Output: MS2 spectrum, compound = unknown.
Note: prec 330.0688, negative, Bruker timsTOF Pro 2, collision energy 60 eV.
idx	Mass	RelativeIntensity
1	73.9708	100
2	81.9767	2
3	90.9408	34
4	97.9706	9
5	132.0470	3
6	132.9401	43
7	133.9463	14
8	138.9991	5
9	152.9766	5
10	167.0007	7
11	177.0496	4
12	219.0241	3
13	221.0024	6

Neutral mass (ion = [M-H]-): 330.0688 + 1.0073 = 331.0761 Da.
Considering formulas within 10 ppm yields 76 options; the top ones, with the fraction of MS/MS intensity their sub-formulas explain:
C13H18ClN3O3S +1.0 ppm, 100%
C12H18N3O4PS +1.5 ppm, 100%
C10H19ClFN3O4S -2.4 ppm, 93%
C8H19Cl2N7OS +3.6 ppm, 96%
Fragment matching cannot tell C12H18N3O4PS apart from C13H18ClN3O3S; the correct formula is C13H18ClN3O3S (+1.0 ppm, RDBE 6).
Proposed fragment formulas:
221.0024 C9H5N2O3S-, loss of C4H12ClN
177.0496 C9H9N2S-, loss of C4H8ClNO3
152.9766 C5HN2O2S-, loss of C8H16ClNO
132.9401 C3ClNOS-, loss of C10H17N2O2
97.9706 C3NOS-, loss of C10H17ClN2O2
Verdict: 4-(4-chloro-3-hydroxy-1,2-thiazole-5-carbonyl)-3-(2-methylpropyl)-1,4-diazepan-2-one, formula C13H18ClN3O3S, SMILES CC(C)CC1C(=O)NCCCN1C(=O)c1snc(O)c1Cl.
